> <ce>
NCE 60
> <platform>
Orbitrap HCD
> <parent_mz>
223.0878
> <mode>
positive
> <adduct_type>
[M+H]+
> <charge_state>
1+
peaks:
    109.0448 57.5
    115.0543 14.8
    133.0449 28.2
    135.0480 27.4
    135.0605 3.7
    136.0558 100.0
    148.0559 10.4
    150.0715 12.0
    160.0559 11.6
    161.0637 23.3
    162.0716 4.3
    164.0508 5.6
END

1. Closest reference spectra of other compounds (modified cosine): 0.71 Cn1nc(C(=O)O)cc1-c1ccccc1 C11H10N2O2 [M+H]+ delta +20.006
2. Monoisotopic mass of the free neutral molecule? 222.0805
3. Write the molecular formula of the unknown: C11H11FN2O2
4. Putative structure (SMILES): NC(Cc1c[nH]c2cc(F)ccc12)C(=O)O
5. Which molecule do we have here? 6-Fluoro-DL-tryptophan
